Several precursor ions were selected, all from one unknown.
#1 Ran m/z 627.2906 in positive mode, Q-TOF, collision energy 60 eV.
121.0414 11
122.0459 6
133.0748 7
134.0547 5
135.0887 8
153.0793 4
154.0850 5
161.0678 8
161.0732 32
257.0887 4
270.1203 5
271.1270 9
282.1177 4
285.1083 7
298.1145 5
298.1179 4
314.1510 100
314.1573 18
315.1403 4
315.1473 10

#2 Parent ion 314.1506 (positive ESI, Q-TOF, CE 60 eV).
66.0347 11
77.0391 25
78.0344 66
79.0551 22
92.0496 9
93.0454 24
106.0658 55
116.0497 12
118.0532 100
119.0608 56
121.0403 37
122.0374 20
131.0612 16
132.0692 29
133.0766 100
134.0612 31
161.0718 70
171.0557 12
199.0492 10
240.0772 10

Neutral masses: 313.1417 from 627.2906 as [2M+H]+, 313.1433 from 314.1506 as [M+H]+.
FORMULA: C17H19N3O3
FRAGMENTS: from the [M+H]+ precursor, 161.0718 C9H9N2O+; 133.0766 C8H9N2+; 119.0608 C7H7N2+; 118.0532 C7H6N2+; 78.0344 C5H4N+
SMILES: COc1cc(NC(=O)c2ccc(NC3CC3)nc2)cc(OC)c1
